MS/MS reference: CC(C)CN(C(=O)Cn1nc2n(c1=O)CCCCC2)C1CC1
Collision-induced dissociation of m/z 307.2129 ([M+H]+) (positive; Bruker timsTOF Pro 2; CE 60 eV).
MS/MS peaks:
abundant [over 30%] at m/z 96.0815,166.0983.
less abundant [5 to 30%] at m/z 77.0397,79.0548.
low abundance [up to 5%] at m/z 69.0705,80.0501,81.0575,94.0656.
